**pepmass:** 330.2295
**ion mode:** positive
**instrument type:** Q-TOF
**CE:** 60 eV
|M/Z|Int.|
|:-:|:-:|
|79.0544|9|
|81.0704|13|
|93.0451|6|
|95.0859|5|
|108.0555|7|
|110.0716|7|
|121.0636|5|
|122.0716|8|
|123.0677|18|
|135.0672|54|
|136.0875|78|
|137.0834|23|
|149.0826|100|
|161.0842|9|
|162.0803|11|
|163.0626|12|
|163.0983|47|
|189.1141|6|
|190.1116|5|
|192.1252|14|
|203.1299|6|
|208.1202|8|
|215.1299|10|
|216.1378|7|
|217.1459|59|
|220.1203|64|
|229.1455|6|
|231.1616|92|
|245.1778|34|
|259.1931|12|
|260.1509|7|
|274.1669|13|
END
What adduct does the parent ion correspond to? [M+H]+. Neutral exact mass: 329.2216. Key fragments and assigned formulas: 245.1778 C14H21N4+; 231.1616 C13H19N4+; 220.1203 C10H14N5O+; 217.1459 C12H17N4+; 163.0983 C8H11N4+; 149.0826 C7H9N4+; 136.0875 C7H10N3+; 135.0672 C6H7N4+. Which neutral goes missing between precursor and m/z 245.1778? C4H7NO. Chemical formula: C18H27N5O. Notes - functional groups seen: lactam; aniline nitrogen; piperidine; piperazine; pyrimidine. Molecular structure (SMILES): CC1CCN(c2cc(N3CCN(C)C(=O)C3)ncn2)CC12CCC2.
